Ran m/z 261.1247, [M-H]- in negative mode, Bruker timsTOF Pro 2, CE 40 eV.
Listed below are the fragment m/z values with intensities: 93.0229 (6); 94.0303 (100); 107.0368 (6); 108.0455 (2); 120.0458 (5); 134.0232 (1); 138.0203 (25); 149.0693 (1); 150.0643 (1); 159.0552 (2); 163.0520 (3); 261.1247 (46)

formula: C14H18N2O3
name: 4-{6-oxa-9-azaspiro[4.5]decane-9-carbonyl}-1,2-dihydropyridin-2-one
smiles: O=C(c1cc[nH]c(=O)c1)N1CCOC2(CCCC2)C1
